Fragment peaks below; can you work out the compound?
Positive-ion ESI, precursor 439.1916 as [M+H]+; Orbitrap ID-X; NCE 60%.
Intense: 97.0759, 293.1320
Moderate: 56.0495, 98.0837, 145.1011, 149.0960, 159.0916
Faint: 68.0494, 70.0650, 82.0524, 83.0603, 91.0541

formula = C22H26N6O2S
groups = tertiary amine, sulfonamide, benzene ring, piperazine
smiles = N1(S(=O)(=O)c2ccc3c(c2)CCCC3)CCN(Cc2nnnn2-c2ccccc2)CC1
